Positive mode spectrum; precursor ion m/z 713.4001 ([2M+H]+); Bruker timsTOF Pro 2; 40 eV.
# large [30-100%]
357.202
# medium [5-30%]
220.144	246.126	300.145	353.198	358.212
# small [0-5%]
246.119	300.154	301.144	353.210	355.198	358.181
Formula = C18H24N6O2
Fragments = 357.202 C18H25N6O2+; 300.145 C15H18N5O2+; 246.126 C13H16N3O2+; 220.144 C12H18N3O+
Smiles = c1cn(C)c(C2C(C(=O)Nc3cnn(C)c3C)CCC(=O)N2C2CC2)n1
